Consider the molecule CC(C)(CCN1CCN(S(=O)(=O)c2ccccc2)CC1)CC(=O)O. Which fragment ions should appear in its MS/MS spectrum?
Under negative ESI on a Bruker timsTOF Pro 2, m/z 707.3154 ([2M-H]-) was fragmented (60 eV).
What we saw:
{353.154, 100} (C17H25N2O4S-)
{309.164, 20} (C16H25N2O2S-)
{141.002, 4} (C6H5O2S-)
Collision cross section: 250.1
